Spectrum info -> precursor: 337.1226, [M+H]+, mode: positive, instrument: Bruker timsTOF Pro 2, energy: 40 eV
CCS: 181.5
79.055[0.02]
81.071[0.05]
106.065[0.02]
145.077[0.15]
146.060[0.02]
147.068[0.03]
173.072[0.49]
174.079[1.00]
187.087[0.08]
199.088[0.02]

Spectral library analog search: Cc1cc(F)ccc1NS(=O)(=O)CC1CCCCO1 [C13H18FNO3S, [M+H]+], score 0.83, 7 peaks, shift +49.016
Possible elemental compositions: C16H20N2O4S (+2.8 ppm), C19H16F4O (+4.7 ppm), C13H21F5O2S (-8.7 ppm); 79 CHNOPSFCl formulas within 10 ppm
What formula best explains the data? C16H20N2O4S
Which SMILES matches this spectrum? Cc1ccc(NS(=O)(=O)CC2CCCCO2)cc1-c1ncco1
